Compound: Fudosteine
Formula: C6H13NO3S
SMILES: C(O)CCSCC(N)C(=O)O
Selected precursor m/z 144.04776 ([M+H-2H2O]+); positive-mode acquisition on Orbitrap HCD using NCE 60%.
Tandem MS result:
[113.02927=1000[C5H7NS+] 112.02148=355[C5H6NS+] 126.03719=141[C6H8NS+] 70.99485=99[C3H3S+] 65.03844=95 72.00266=82[C3H4S+] 80.04932=74 86.01830=46[C4H6S+] 99.02618=43[C5H7S+] 144.04787=37[C6H10NOS+] 58.99489=33[C2H3S+] 42.03380=27[C2H4N+] 85.01049=27[C4H5S+] 55.05415=22 98.00580=22[C4H4NS+]]
